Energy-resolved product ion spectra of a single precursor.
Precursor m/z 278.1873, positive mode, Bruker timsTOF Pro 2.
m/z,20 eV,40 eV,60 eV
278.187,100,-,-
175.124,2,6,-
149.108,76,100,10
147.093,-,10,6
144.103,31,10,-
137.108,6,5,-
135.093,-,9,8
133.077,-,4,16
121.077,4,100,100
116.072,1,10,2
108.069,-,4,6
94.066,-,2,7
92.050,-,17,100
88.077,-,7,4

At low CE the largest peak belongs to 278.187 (C15H24N3O2+); by high CE, 121.077 (C7H9N2+) is largest.
Question: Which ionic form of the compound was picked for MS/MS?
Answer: [M+H]+
Question: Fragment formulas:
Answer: 149.108 C9H13N2+, 147.093 C9H11N2+, 144.103 C7H14NO2+, 133.077 C8H9N2+, 121.077 C7H9N2+, 92.050 C6H6N+
Question: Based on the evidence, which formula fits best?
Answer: C15H23N3O2
Question: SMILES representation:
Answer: CCOC(=O)CN1CCCN(c2cc(C)ccn2)CC1
Question: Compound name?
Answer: ethyl 2-[4-(4-methylpyridin-2-yl)-1,4-diazepan-1-yl]acetate
